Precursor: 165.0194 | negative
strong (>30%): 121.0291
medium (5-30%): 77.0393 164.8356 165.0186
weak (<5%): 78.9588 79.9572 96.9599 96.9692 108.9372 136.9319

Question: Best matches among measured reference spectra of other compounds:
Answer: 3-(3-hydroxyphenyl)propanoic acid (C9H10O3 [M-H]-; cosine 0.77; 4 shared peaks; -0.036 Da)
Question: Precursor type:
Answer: [M-H]-
Question: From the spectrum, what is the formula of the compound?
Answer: C8H6O4
Question: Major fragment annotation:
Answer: 121.0291 C7H5O2-; 77.0393 C6H5-
Question: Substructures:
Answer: carboxylic acid, benzene ring
Question: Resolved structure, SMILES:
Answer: O=C(O)c1ccc(C(=O)O)cc1
Question: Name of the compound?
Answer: Terephthalic acid
Question: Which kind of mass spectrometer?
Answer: Orbitrap ID-X, MSn scans merged into one pseudo-MS2
Question: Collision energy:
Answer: merged NCE 20/30/40/60
